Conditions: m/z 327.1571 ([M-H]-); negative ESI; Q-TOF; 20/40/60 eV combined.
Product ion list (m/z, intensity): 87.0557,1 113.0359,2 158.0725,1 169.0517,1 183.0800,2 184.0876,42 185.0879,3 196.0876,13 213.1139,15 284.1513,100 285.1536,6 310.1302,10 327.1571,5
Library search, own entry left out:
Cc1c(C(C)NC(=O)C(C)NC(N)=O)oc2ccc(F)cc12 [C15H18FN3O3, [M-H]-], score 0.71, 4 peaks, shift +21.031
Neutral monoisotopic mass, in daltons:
328.1648
Formula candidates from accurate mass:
C16H20N6O2 (-1.2 ppm), C8H22ClFN10O (-2.1 ppm), C13H29FN2O2S2 (-3.3 ppm); 41 CHNOPSFCl formulas within 10 ppm
Identify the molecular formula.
C16H20N6O2
Functional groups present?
amide; urea; benzene ring; pyrrolidine
Name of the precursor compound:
{1-oxo-1-[2-(3-phenyl-1H-1,2,4-triazol-5-yl)pyrrolidin-1-yl]propan-2-yl}urea
Suggested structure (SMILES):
CC(NC(N)=O)C(=O)N1CCCC1c1nc(-c2ccccc2)n[nH]1
